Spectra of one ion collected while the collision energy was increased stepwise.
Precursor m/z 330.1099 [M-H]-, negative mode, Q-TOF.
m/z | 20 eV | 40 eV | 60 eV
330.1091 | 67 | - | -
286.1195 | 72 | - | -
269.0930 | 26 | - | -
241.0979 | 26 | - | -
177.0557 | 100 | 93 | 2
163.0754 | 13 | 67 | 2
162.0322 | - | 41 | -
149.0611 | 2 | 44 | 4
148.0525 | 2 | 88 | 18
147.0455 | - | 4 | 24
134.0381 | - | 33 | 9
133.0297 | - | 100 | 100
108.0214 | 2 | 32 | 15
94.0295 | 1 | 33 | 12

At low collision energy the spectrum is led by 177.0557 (C10H9O3-); at high energy, 133.0297 (C8H5O2-) takes over.
Product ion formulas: 286.1195 C15H16N3O3-, 269.0930 C15H13N2O3-, 241.0979 C14H13N2O2-, 177.0557 C10H9O3-, 162.0322 C7H4N3O2-, 149.0611 C9H9O2-, 148.0525 C7H6N3O-, 147.0455 C9H7O2-. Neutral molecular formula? C16H17N3O5. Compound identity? 2-[4-(7-methoxy-3,4-dihydro-2H-1-benzopyran-3-amido)-1H-pyrazol-1-yl]acetic acid. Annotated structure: COc1ccc2c(c1)OCC(C(=O)Nc1cnn(CC(=O)O)c1)C2.
